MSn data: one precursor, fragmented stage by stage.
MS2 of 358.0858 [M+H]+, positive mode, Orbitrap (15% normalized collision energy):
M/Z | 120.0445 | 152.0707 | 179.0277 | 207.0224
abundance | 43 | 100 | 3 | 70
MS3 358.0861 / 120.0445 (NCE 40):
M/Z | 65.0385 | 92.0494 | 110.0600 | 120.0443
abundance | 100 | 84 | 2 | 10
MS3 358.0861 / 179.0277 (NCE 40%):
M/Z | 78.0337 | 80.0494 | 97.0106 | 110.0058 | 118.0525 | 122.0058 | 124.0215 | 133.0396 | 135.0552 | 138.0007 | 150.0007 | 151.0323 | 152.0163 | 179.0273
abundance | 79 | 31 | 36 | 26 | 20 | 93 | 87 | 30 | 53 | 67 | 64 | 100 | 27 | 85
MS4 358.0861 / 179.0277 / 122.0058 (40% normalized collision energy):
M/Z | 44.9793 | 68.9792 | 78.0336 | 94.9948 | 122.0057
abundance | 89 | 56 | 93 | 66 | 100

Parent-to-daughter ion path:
C17H16N3O4S+, minus C10H10N2O3S gives C7H6NO+
C17H16N3O4S+, minus C9H9NO3 gives C8H7N2OS+, minus C2H3NO gives C6H4NS+
What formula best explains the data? C17H15N3O4S
Report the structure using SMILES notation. COC(=O)c1ccccc1NC(=O)CSc1[nH]c(=O)cc(C)c1C#N
